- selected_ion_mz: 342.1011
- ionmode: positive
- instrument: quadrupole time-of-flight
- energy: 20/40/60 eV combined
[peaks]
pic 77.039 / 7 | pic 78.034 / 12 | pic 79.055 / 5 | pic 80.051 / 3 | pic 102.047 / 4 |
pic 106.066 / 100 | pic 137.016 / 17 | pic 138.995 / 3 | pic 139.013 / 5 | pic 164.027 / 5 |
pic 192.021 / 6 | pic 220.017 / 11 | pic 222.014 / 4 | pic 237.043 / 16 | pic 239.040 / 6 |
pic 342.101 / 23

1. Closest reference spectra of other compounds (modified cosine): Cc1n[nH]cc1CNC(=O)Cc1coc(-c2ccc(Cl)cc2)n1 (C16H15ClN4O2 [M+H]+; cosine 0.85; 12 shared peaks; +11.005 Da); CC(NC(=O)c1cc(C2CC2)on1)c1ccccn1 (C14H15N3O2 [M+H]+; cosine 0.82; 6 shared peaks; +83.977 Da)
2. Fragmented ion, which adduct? [M+H]+
3. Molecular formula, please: C18H16ClN3O2
4. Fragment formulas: 237.043 C11H10ClN2O2+; 220.017 C11H7ClNO2+; 192.021 C10H7ClNO+; 164.027 C9H7ClN+; 106.066 C7H8N+; 79.055 C6H7+; 78.034 C5H4N+; 77.039 C6H5+
5. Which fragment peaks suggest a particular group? 77.039 = phenyl
6. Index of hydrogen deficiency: 12
7. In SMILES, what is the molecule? CC(NC(=O)Cc1coc(-c2ccc(Cl)cc2)n1)c1cccnc1
